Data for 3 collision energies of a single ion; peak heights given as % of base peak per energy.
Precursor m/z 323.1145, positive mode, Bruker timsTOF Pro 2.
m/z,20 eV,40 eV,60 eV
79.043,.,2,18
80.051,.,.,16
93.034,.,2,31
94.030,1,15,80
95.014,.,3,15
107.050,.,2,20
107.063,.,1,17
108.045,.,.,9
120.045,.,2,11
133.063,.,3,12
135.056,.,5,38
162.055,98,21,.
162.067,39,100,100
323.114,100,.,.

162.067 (C8H8N3O+) becomes the base peak at high energy, while 323.114 (C17H15N4O3+) holds that role at low energy.
1. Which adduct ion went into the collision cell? [M+H]+
2. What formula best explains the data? C17H14N4O3
3. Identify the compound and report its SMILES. Cc1oc(-c2ccco2)nc1COc1cccc(-n2cncn2)c1
